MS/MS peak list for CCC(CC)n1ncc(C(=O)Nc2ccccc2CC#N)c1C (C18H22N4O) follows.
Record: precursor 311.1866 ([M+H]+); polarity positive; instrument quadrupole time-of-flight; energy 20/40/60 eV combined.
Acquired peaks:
s, 30-100% | 109.0405 133.0767 311.1873
m, 5-30% | 106.0661 179.1184 241.1087
w, 0-5% | 83.0614 132.0452
CCS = 176.7
